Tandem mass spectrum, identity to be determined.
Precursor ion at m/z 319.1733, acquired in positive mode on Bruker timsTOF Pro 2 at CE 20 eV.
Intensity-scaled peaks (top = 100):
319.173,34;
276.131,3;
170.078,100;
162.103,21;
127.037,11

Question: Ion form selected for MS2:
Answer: [M+H]+
Question: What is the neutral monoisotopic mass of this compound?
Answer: 318.1656
Question: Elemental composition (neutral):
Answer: C17H20F2N4
Question: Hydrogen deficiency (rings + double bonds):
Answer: 9
Question: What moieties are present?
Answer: tertiary amine, benzene ring, aryl fluoride
Question: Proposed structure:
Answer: c1(F)ccc(CN(C)Cc2nnc(C3CC3)n2C2CC2)cc1F
Question: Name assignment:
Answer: [(4,5-dicyclopropyl-4H-1,2,4-triazol-3-yl)methyl][(3,4-difluorophenyl)methyl]methylamine
